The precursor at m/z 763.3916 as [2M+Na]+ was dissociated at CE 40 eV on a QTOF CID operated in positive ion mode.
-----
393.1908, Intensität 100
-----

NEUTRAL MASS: 370.2005
FORMULA: C20H26N4O3
PRECURSOR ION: C40H52N8NaO6+
FRAGMENTS: 393.1908 C20H26N4NaO3+
